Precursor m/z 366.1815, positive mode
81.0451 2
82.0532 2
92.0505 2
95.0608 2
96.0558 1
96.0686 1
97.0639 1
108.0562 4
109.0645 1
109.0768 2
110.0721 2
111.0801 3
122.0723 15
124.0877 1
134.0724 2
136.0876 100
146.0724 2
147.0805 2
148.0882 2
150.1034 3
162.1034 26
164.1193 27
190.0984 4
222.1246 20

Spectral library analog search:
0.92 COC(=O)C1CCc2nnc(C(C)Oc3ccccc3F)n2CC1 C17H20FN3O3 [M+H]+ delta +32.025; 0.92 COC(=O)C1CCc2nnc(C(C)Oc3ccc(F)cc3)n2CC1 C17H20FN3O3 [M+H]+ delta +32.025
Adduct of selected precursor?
[M+H]+
Monoisotopic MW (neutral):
365.1739
Assigned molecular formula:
C21H23N3O3
Ion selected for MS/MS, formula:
C21H24N3O3+
What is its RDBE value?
12
Predicted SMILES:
COC(=O)C1CCc2nnc(C(C)Oc3ccc4ccccc4c3)n2CC1
Assigned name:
methyl 3-[1-(naphthalen-2-yloxy)ethyl]-5H,6H,7H,8H,9H-[1,2,4]triazolo[4,3-a]azepine-7-carboxylate
Instrument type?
Bruker timsTOF Pro 2
CE:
60 eV
CCS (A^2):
189.2
